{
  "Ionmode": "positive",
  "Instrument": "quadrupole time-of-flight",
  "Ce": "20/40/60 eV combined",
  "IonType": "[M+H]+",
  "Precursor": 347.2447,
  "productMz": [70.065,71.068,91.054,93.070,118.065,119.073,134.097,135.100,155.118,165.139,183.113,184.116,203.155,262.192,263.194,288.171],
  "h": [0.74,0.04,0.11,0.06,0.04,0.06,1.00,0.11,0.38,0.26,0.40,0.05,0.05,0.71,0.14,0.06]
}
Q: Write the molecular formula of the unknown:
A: C19H30N4O2
Q: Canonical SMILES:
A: CC(C)NC(=O)N1CCCC1C(=O)N(C)Cc1cccc(N(C)C)c1
Q: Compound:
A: (2S)-N2-{[3-(dimethylamino)phenyl]methyl}-N2-methyl-N1-(propan-2-yl)pyrrolidine-1,2-dicarboxamide
